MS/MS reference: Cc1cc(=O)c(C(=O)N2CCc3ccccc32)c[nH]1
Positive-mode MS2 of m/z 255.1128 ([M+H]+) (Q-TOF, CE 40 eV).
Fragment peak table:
80.050 15 C5H6N+
92.050 23 C6H6N+
108.045 16 C6H6NO+
120.081 22 C8H10N+
136.040 100 C7H6NO2+
CCS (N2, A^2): 157.6
